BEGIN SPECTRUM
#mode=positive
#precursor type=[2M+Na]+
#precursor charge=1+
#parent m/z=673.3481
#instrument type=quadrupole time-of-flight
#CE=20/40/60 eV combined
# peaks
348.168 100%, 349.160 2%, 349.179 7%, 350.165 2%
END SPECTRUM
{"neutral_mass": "325.1790", "formula": "C19H23N3O2", "fragments": "348.168 C19H23N3NaO2+"}
